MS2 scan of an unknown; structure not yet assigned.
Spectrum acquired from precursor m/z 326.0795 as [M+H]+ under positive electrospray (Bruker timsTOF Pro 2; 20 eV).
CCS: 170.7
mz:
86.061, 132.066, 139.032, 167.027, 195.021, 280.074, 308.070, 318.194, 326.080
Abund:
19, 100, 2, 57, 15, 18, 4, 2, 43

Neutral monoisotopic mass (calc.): 325.0717
Elemental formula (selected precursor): C15H17ClNO5+
Key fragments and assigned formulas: 280.074 C14H15ClNO3+, 195.021 C10H8ClO2+, 167.027 C9H8ClO+, 132.066 C5H10NO3+, 86.061 C4H8NO+
Peak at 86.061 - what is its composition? C4H8NO+
What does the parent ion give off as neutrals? CH2O2 (formic acid (or H2O + CO)) to 280.074
Deduce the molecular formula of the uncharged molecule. C15H16ClNO5
Number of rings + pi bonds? 8
Which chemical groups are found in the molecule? carboxylic acid, amide, benzene ring, morpholine, aryl chloride
Connectivity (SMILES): O=C(O)C1COCCN1C(=O)C1COc2ccc(Cl)cc2C1
Identified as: 4-(6-chloro-3,4-dihydro-2H-1-benzopyran-3-carbonyl)morpholine-3-carboxylic acid
